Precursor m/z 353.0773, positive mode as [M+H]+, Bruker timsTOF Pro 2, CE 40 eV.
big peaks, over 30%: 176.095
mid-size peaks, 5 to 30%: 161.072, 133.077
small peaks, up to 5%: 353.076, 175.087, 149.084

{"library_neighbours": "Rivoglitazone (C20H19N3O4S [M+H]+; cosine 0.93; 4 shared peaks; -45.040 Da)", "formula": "C16H14F2N2O3S", "rdbe": "10", "smiles": "c1(F)cc(F)cc(S(=O)(=O)Nc2ccc3c(c2)CCC(=O)N3C)c1"}
